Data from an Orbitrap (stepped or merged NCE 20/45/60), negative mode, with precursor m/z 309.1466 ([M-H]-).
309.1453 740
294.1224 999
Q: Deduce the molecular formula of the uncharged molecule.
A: C16H18N6O
Q: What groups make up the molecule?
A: methoxy, aniline nitrogen, benzene ring, pyrrolidine, pyrazole, pyrimidine
Q: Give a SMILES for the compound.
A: COc1ccc(Nc2nc(N3CCCC3)nc3[nH]ncc23)cc1
